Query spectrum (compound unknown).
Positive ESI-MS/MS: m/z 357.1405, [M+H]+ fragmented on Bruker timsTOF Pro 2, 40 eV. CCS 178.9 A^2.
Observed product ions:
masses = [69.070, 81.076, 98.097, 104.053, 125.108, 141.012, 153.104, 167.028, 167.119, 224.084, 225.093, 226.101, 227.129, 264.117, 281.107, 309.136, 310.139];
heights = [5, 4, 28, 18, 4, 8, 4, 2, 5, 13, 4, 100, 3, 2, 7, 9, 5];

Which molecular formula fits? C17H25ClN2O2S. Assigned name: (2S)-2-amino-1-{3-[(2-chlorophenoxy)methyl]piperidin-1-yl}-4-(methylsulfanyl)butan-1-one. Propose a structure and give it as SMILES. CSCCC(N)C(=O)N1CCCC(COc2ccccc2Cl)C1.
